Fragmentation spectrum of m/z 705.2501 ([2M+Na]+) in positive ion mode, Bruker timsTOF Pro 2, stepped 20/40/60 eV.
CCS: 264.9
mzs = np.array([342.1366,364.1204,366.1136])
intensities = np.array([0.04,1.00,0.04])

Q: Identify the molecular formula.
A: C16H23NO5S
